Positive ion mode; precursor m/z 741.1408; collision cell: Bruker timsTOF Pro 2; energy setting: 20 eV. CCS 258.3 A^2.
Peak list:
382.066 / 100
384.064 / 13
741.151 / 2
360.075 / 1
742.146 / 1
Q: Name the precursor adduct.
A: [2M+Na]+
Q: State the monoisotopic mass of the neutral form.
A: 359.0762
Q: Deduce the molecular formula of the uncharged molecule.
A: C17H17N3O2S2
Q: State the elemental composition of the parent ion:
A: C34H34N6NaO4S4+
